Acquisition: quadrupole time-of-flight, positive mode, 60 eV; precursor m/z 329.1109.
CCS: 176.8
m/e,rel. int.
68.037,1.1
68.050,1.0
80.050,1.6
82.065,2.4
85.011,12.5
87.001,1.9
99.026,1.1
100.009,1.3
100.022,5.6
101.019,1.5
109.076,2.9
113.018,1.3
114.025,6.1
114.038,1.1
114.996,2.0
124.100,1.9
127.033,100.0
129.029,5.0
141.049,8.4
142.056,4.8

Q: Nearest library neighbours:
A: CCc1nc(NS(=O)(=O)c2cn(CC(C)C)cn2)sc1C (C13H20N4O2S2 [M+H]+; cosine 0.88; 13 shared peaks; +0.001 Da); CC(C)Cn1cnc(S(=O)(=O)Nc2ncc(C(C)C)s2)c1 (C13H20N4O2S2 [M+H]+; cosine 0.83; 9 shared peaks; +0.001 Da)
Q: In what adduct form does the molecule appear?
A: [M+H]+
Q: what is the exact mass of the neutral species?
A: 328.1028
Q: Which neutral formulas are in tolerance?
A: C15H15F3N2O3 (+0.4 ppm), C13H20N4O2S2 (+2.6 ppm), C8H18F2N8S2 (-8.4 ppm), C11H11F3N8O (+8.6 ppm); 72 CHNOPSFCl formulas within 10 ppm
Q: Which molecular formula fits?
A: C13H20N4O2S2
Q: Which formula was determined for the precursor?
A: C13H21N4O2S2+
Q: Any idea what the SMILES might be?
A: O=S(=O)(Nc1nc(C(C)C)cs1)c1cn(CC(C)C)cn1
